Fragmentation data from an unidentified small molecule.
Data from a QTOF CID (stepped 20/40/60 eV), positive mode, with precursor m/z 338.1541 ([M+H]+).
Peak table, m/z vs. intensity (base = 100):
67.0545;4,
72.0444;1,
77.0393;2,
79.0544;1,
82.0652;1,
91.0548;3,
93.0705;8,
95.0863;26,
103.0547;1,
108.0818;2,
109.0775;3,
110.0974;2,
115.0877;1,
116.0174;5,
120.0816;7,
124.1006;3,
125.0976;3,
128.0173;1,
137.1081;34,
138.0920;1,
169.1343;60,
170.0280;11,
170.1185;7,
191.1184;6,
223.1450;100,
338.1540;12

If [M+H]+ is correct, the neutral compound is 338.1541 - 1.0073 = 337.1468 Da.
Taking C16H23N3O3S from the 47 candidates at 10 ppm (+2.4 ppm error, RDBE 7).
Interpreting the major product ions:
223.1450 C12H19N2O2+, loss of C4H5NOS
191.1184 C11H15N2O+, loss of C5H9NO2S
169.1343 C9H17N2O+, loss of C7H7NO2S
137.1081 C8H13N2+, loss of C8H11NO3S
116.0174 C4H6NOS+, loss of C12H18N2O2
95.0863 C7H11+, loss of C9H13N3O3S
93.0705 C7H9+, loss of C9H15N3O3S
Fragments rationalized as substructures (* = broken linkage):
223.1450 *CCc1nc(C2(COC)CCCCC2)no1
191.1184 *CCc1nc(C2(C*)CCCCC2)no1
116.0174 *n1c(C)csc1=O
95.0863 *CC1(*)CCCCC1
Formula C16H23N3O3S - structure COCC1(c2noc(CCn3c(C)csc3=O)n2)CCCCC1.
